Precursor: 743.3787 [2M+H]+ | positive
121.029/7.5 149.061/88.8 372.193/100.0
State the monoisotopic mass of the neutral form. 371.1845. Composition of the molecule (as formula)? C20H25N3O4. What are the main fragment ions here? 372.193 C20H26N3O4+; 149.061 C9H9O2+; 121.029 C7H5O2+. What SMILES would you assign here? CCOc1ccc(C(=O)N2CCC(OC)(c3nc(C4CC4)no3)CC2)cc1. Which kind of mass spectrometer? Bruker timsTOF Pro 2. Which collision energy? 20/40/60 eV combined. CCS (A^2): 284.6.
